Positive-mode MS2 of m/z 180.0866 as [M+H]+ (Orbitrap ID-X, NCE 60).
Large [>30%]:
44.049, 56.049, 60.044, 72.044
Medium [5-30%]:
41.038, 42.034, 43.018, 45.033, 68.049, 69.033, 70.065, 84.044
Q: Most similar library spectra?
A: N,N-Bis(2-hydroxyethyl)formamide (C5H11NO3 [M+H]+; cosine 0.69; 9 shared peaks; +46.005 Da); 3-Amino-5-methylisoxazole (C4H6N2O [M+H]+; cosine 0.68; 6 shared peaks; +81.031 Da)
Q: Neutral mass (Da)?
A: 179.0794
Q: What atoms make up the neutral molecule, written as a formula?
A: C6H13NO5
Q: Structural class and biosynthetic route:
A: Carbohydrates; Aminosugars and aminoglycosides; Aminosugars
Q: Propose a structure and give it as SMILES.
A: C(N)(C=O)C(O)C(O)C(O)CO
Q: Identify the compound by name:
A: (2R,3R,4S,5R)-2-amino-3,4,5,6-tetrahydroxyhexanal
Q: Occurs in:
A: Escherichia coli
